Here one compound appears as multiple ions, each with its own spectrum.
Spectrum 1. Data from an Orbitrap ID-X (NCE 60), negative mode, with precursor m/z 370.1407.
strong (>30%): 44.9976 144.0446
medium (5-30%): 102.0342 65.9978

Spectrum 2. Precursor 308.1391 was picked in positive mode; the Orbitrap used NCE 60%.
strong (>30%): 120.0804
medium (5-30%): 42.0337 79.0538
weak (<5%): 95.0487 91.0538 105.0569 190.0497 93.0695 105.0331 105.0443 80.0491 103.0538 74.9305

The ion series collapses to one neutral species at 325.1425 from 370.1407 as [M+HCOO]-; 325.1424 from 308.1391 as [M+H-H2O]+.
What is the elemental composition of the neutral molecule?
C18H19N3O3
Can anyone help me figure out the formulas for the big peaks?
from the [M+H-H2O]+ precursor, 120.0804 C8H10N+; 95.0487 C6H7O+; 91.0538 C7H7+; 79.0538 C6H7+; 42.0337 C2H4N+
Report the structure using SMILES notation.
Cn1cccc1C(O)CCNC(=O)c1cc(-c2ccccc2)on1
